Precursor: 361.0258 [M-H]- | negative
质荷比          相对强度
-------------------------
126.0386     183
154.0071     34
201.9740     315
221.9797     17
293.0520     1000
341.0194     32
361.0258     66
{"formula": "C14H16ClFN2O2S2", "fragments": "341.0194 C14H14ClN2O2S2-, 201.9740 C7H5ClNO2S-, 126.0386 C6H8NS-", "smiles": "CCc1cnc(CCNS(=O)(=O)Cc2cc(Cl)ccc2F)s1", "instrument": "Bruker timsTOF Pro 2", "collision_energy": "20 eV", "ccs": "179.2"}
